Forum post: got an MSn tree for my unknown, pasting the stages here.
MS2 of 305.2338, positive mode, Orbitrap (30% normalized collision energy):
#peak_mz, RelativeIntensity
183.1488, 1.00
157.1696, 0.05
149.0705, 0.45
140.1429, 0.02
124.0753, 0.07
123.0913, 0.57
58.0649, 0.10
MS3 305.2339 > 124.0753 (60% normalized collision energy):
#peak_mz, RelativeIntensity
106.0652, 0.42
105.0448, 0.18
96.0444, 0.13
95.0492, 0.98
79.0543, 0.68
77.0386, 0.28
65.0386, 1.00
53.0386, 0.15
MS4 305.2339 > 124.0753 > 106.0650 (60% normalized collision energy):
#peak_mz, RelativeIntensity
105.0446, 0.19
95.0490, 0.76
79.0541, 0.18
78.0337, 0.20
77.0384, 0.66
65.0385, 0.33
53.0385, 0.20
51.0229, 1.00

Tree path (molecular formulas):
C17H29N4O+ -(C10H19N3)-> C7H10NO+ -(H2O)-> C7H8N+
{"adduct": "[M+H]+", "formula": "C17H28N4O", "smiles": "Cc1cccnc1CNC(=O)NC1CC(C)(C)NC(C)(C)C1", "name": "3-[(3-methylpyridin-2-yl)methyl]-1-(2,2,6,6-tetramethylpiperidin-4-yl)urea"}
